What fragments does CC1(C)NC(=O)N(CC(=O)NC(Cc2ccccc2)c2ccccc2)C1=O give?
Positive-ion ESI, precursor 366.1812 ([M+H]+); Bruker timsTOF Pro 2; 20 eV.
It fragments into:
141.0663 14
166.0787 3
169.0609 29
181.1015 100
186.0877 43
